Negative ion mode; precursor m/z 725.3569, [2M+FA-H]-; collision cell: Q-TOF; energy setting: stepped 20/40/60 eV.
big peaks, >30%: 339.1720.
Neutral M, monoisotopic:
340.1787
Formula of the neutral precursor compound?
C20H24N2O3
Label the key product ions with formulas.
339.1720 C20H23N2O3-
